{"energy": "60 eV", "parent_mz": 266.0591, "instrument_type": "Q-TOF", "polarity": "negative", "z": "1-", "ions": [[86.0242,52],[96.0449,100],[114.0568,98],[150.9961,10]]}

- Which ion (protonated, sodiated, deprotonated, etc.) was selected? [M-H]-
- Suggest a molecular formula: C13H14ClNO3
- In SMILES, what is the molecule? O=C(Cc1ccccc1Cl)NC1(C(=O)O)CCC1
- Compound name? 1-[2-(2-chlorophenyl)acetamido]cyclobutane-1-carboxylic acid
